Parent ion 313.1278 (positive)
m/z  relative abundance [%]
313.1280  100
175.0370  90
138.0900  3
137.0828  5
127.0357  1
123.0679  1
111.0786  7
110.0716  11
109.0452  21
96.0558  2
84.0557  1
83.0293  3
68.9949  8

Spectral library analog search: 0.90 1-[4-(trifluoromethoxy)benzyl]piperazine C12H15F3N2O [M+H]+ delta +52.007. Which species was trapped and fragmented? [M+H]+. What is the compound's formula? C14H15F3N4O. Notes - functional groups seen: tertiary amine, benzene ring, trifluoromethyl. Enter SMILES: FC(F)(F)Oc1ccc(CN2CCn3c(C)nnc3C2)cc1. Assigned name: 3-methyl-7-{[4-(trifluoromethoxy)phenyl]methyl}-5H,6H,7H,8H-[1,2,4]triazolo[4,3-a]pyrazine. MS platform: Bruker timsTOF Pro 2. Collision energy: 20/40/60 eV combined. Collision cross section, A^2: 172.4.
